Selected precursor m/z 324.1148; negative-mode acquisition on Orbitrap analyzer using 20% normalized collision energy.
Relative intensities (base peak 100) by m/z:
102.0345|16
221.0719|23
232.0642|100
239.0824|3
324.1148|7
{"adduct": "[M-H]-", "formula": "C21H15N3O", "fragments": "232.0642 C15H8N2O-, 221.0719 C14H9N2O-, 102.0345 C7H4N-", "smiles": "N#Cc1ccc(C=Nc2ccccc2C(=O)Nc2ccccc2)cc1", "name": "2-[(4-cyanobenzylidene)amino]-N-phenylbenzamide"}
